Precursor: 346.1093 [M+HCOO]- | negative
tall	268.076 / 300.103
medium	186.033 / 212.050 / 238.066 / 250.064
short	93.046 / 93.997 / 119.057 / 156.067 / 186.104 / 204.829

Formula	C12H19N3O4S
Precursor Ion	C13H20N3O6S-
Smiles	CNS(=O)(=O)c1ccc(N2CC(OC)CC2CO)nc1
Instrument	Bruker timsTOF Pro 2
Collision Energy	stepped 20/40/60 eV
